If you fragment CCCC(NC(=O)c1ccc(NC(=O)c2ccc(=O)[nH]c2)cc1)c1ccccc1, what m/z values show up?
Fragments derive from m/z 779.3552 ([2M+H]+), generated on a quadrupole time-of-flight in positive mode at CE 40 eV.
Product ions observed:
133.1015/26 241.0609/10 258.0876/100 390.1827/91
CCS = 277.8
